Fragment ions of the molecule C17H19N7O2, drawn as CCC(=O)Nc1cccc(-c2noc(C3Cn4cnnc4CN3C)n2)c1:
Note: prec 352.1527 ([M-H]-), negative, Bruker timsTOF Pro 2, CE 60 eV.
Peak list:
81.0325(183)  104.0381(158)  115.0293(197)  123.0689(265)  131.0484(641)  132.0571(483)  137.0833(162)  158.0367(999)
